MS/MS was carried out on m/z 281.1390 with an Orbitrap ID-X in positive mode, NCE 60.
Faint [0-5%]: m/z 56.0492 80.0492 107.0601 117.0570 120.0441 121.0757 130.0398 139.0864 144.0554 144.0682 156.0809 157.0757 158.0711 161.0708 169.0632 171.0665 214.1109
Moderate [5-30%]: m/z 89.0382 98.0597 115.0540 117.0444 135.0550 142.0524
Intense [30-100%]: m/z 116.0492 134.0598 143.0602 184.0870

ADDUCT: [M+H]+
NEUTRAL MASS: 280.1324
FORMULA: C16H16N4O
RDBE: 11
GROUPS: benzene ring, pyrazole, pyrimidine
SMILES: c1ccnn1-c1ccc(Oc2cc(CC)nc(C)n2)cc1
